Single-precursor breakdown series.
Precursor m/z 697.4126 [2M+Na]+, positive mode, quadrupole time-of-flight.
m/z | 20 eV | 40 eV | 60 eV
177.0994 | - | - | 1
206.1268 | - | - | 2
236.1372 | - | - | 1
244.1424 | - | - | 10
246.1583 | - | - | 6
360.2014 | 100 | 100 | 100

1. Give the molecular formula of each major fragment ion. 360.2014 C16H27N5NaO3+
2. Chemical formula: C16H27N5O3
3. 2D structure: CN1CCN(C(=O)CCN2CC(O)C(Oc3cnn(C)c3)C2)CC1
